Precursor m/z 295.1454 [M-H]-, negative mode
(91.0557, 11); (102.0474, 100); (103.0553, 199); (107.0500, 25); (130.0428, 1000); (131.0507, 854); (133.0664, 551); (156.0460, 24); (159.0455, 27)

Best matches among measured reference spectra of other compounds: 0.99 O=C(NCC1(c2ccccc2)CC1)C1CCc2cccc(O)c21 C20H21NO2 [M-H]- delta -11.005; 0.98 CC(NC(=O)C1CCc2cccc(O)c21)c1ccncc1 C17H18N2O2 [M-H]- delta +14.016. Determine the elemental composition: C18H20N2O2. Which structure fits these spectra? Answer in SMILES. O=C(NCCCc1cccnc1)C1CCc2cccc(O)c21. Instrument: Bruker timsTOF Pro 2. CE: 60 eV. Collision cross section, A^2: 170.0.
